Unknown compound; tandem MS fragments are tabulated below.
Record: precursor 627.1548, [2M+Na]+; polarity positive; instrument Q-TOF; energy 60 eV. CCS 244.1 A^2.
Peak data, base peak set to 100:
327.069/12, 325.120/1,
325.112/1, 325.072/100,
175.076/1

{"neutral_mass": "302.0822", "formula": "C16H15ClN2O2", "smiles": "O=C(c1cc(Cl)cc2cccnc12)N1CC2CC2(CO)C1"}
